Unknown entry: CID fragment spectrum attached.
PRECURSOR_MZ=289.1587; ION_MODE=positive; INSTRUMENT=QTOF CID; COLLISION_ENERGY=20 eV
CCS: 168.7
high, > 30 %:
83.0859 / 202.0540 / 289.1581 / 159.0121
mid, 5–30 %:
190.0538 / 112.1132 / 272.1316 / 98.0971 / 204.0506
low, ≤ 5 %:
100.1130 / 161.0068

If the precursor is [M+H]+, then M = 289.1587 - 1.0073 = 288.1514 Da.
At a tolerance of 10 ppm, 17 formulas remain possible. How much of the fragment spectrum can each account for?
C13H22ClFN4 -1.0 ppm, 91%
C13H24N2O3S +2.3 ppm, 97%
C14H17FN6 +5.4 ppm, 82%
Formula C13H24N2O3S matches the most product ion signal (+2.3 ppm, 3 rings plus double bonds).
Can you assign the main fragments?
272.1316 C13H22NO3S+, loss of ammonia (H3N)
202.0540 C8H12NO3S+, loss of C5H13N
190.0538 C7H12NO3S+, loss of C6H13N
159.0121 C6H7O3S+, loss of C7H18N2
112.1132 C7H14N+, loss of C6H11NO3S
98.0971 C6H12N+, loss of C7H13NO3S
83.0859 C6H11+, loss of C7H14N2O3S
Each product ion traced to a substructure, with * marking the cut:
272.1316 *C(CCN(C)S(=O)(=O)c1cc(C)oc1C)C(C)C
202.0540 *CN(C)S(=O)(=O)c1cc(C)oc1C
190.0538 *N(C)S(=O)(=O)c1cc(C)oc1C
159.0121 *S(=O)(=O)c1cc(C)oc1C
Record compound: N-(3-amino-4-methylpentyl)-N,2,5-trimethylfuran-3-sulfonamide [C13H24N2O3S] Cc1cc(S(=O)(=O)N(C)CCC(N)C(C)C)c(C)o1
